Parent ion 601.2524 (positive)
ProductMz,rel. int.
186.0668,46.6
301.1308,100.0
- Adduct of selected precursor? [2M+H]+
- Which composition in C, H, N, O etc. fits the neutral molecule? C15H16N4O3
- Assign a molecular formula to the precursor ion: C30H33N8O6+
- Can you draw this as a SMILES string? Cc1nnc(-c2ccc(C(=O)N3CCC(C(=O)O)C3)cc2)[nH]1
- Which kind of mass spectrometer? Bruker timsTOF Pro 2
- Energy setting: 40 eV
- CCS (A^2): 229.5
